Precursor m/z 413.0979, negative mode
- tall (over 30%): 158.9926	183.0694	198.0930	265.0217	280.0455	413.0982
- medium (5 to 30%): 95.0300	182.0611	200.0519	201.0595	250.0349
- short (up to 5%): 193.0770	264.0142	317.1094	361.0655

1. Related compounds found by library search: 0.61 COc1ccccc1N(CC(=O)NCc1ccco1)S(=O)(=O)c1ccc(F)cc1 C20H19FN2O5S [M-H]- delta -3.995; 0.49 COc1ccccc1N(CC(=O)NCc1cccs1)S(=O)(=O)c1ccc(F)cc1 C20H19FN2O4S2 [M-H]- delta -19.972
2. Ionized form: [M-H]-
3. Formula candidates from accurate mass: C21H19FN2O4S (+0.5 ppm), C12H18F3N6O5P (+5.6 ppm), C15H24ClFN2O6S (+5.8 ppm), C26H19ClO3 (+7.0 ppm); 237 CHNOPSFCl formulas within 10 ppm
4. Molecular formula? C21H19FN2O4S
5. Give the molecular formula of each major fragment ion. 280.0455 C13H11FNO3S-; 264.0142 C12H7FNO3S-; 250.0349 C12H9FNO2S-; 158.9926 C6H4FO2S-; 95.0300 C6H4F-
6. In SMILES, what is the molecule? COc1ccccc1N(CC(=O)Nc1ccccc1)S(=O)(=O)c1ccc(F)cc1
7. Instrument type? Bruker timsTOF Pro 2
8. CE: stepped 20/40/60 eV
9. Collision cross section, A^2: 198.4
